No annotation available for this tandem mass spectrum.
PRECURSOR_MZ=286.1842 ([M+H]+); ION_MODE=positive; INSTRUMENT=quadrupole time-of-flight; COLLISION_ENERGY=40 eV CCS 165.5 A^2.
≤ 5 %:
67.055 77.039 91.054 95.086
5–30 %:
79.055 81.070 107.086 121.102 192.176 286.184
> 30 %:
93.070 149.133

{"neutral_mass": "285.1763", "precursor_ion": "C15H28NO2S+", "fragments": "149.133 C11H17+, 107.086 C8H11+, 93.070 C7H9+", "formula": "C15H27NO2S", "rdbe": "3", "groups": "sulfone, tertiary amine", "smiles": "C12CC3CC(C1)CC(CN(C)CCS(C)(=O)=O)(C2)C3"}
